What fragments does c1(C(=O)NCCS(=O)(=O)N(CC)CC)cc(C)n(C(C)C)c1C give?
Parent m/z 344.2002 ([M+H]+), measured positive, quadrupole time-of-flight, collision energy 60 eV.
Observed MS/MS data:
- m/z 94.066 | y 0.09 | ann C6H8N+
- m/z 122.061 | y 1.00 | ann C7H8NO+
- m/z 164.108 | y 0.08 | ann C10H14NO+
- m/z 165.105 | y 0.02 | ann C6H17N2OS+
